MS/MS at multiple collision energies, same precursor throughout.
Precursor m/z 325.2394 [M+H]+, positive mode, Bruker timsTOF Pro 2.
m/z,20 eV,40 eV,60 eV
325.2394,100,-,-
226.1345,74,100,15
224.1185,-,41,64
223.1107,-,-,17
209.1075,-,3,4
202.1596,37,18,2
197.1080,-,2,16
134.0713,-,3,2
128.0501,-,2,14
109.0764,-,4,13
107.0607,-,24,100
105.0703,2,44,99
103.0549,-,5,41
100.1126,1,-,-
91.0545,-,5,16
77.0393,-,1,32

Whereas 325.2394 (C20H29N4+) is the most intense fragment under gentle conditions, 107.0607 (C6H7N2+) prevails under harsh ones.
- Top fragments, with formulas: 226.1345 C14H16N3+; 224.1185 C14H14N3+; 223.1107 C14H13N3+; 202.1596 C14H20N+; 197.1080 C13H13N2+; 128.0501 C9H6N+; 109.0764 C6H9N2+; 107.0607 C6H7N2+
- Based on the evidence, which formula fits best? C20H28N4
- Enter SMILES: Cc1cc(C)nc(NCc2ccccc2CN2CCCCCC2)n1
